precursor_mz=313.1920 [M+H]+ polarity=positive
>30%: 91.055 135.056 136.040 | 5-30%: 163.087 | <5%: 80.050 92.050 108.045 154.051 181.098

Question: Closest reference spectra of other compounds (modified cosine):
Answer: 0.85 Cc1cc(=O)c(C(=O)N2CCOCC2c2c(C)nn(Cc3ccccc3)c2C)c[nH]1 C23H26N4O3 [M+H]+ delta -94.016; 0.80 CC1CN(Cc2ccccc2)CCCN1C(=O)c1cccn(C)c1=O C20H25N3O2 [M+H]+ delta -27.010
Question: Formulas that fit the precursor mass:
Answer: C19H24N2O2 (+3.0 ppm), C11H28N4O4S (+5.1 ppm), C14H24F4N2O (+7.2 ppm), C12H21FN8O (+8.0 ppm); 26 CHNOPSFCl formulas within 10 ppm
Question: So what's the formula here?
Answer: C19H24N2O2
Question: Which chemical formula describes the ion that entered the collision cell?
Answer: C19H25N2O2+
Question: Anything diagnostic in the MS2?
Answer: 91.055 = benzyl/tropylium
Question: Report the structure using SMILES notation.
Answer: C(=O)(c1c[nH]c(C)cc1=O)N(CC)C(CC)Cc1ccccc1
Question: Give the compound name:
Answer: N-ethyl-6-methyl-4-oxo-N-(1-phenylbutan-2-yl)-1,4-dihydropyridine-3-carboxamide
Question: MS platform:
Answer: Bruker timsTOF Pro 2
Question: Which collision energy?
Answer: 40 eV
Question: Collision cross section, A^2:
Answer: 171.8
